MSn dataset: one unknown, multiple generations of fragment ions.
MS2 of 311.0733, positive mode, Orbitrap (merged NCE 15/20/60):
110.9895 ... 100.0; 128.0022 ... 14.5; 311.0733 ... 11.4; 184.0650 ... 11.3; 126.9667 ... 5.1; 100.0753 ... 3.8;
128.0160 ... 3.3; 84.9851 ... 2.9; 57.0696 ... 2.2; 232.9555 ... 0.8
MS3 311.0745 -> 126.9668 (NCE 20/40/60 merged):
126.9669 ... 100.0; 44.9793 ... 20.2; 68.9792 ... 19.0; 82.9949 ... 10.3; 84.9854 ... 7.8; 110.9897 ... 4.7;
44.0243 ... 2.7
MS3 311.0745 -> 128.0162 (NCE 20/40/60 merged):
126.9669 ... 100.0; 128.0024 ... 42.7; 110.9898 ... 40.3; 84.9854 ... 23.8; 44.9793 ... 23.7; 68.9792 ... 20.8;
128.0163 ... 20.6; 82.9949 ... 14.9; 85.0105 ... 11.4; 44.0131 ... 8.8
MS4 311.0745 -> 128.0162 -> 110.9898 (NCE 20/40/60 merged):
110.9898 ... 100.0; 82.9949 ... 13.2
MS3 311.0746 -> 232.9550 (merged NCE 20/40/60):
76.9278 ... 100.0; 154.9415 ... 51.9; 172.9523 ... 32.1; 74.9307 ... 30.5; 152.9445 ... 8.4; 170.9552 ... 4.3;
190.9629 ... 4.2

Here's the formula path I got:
C11H15N6OS2+ -(C6H9N5S)-> C5H6NOS+ -(H3N)-> C5H3OS+
Q: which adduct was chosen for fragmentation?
[M+H]+
So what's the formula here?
C11H14N6OS2
Resolved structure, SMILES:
CCCCn1nnc(NC(=S)NC(=O)c2cccs2)n1
